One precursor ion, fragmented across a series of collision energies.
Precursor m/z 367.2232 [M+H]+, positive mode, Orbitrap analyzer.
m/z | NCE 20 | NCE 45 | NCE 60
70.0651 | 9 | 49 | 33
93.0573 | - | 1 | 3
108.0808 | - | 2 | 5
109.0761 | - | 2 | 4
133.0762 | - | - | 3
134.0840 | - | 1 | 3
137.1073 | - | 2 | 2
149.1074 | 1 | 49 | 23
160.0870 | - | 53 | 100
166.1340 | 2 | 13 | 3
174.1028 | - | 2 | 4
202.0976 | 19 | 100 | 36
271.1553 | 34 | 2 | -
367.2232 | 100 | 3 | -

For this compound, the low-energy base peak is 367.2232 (C20H27N6O+) and the high-energy base peak is 160.0870 (C9H10N3+).
Formula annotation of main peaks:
271.1553 C15H19N4O+, 202.0976 C11H12N3O+, 166.1340 C9H16N3+, 160.0870 C9H10N3+, 149.1074 C9H13N2+, 70.0651 C4H8N+
Anyone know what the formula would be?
C20H26N6O
Report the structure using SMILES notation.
Cc1nc2ccnn2c(C)c1CCC(=O)N1CCCC1c1c(C)n[nH]c1C
